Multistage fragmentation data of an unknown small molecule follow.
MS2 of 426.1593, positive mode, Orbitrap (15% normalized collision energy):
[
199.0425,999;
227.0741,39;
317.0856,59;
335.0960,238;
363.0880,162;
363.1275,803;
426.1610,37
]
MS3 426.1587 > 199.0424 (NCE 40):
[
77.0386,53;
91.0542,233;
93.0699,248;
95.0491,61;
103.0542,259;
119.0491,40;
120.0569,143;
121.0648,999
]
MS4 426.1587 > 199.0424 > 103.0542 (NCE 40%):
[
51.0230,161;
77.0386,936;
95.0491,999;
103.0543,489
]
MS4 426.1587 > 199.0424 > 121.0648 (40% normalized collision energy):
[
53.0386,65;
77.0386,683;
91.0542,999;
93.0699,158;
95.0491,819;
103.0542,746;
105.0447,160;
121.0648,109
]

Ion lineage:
C20H28NO7S+ -(C11H17NO4)-> C9H11O3S+ -(CH4O3S)-> C8H7+
C20H28NO7S+ -(C11H17NO4)-> C9H11O3S+ -(CH2O2S)-> C8H9O+
- Ion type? [M+NH4]+
- Which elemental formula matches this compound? C20H24O7S
- Can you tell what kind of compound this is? Phenylpropanoids and polyketides / Phenylpropanoic acids
- Which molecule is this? Tesaglitazar
- Best-matching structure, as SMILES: CCOC(Cc1ccc(OCCc2ccc(OS(C)(=O)=O)cc2)cc1)C(=O)O
